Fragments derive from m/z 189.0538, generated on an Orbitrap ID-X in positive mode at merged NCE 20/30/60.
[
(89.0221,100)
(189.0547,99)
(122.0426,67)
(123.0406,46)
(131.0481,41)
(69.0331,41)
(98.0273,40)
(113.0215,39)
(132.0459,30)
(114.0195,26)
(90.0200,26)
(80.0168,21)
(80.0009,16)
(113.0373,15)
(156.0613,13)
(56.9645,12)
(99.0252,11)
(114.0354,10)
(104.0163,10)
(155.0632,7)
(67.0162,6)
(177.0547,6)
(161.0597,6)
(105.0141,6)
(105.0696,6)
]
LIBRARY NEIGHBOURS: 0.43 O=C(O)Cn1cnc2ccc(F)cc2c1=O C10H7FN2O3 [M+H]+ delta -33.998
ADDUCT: [M]+
CANDIDATE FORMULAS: C4H10F3N3S (-2.1 ppm), C9H7N3O2 (+2.8 ppm), C6H8FN3O3 (-3.3 ppm)
FORMULA: C9H7N3O2
FRAGMENTS: 161.0597 C8H7N3O+
SMILES: n1cn[nH]c1-c1ccc(C(=O)O)cc1
